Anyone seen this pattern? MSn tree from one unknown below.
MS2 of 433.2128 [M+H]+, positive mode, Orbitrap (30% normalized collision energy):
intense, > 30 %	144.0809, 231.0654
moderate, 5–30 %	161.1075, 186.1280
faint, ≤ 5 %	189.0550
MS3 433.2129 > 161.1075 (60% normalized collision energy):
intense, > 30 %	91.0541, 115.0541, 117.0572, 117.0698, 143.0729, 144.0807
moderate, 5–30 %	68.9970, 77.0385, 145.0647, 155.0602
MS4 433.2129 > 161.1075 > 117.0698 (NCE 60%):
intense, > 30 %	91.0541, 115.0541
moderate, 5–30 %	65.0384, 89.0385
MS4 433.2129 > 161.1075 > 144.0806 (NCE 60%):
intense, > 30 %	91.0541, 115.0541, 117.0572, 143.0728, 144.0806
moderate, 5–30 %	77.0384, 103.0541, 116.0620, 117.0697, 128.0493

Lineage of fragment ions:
C26H29N2O4+ -(C16H16O4)-> C10H13N2+ -(CH4N2)-> C9H9+
C26H29N2O4+ -(C16H16O4)-> C10H13N2+ -(H3N)-> C10H10N+
- Formula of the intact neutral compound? C26H28N2O4
- To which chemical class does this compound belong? Phenylpropanoids and polyketides / Coumarins and derivatives
- Which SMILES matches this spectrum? Cc1cc(=O)oc2cc(OC(C)C)c(CCC(=O)NCCc3c[nH]c4ccccc34)cc12
